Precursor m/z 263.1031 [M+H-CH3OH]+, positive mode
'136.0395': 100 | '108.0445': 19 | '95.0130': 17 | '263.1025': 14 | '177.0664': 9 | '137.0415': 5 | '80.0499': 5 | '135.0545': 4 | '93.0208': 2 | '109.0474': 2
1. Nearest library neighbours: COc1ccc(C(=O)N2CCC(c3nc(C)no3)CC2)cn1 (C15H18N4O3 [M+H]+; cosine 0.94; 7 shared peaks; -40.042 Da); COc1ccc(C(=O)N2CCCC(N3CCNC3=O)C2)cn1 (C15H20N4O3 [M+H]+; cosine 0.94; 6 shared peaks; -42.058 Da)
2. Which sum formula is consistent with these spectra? C14H18N2O5
3. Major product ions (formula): 177.0664 C9H9N2O2+, 136.0395 C7H6NO2+, 108.0445 C6H6NO+, 95.0130 C5H3O2+, 80.0499 C5H6N+
4. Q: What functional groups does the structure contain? carboxylic acid; amide; methoxy; pyridine; pyrrolidine
5. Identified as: 2-(methoxymethyl)-1-(6-methoxypyridine-3-carbonyl)pyrrolidine-2-carboxylic acid
6. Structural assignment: COCC1(C(=O)O)CCCN1C(=O)c1ccc(OC)nc1
7. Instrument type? Bruker timsTOF Pro 2
8. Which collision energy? 40 eV
9. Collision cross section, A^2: 155.5
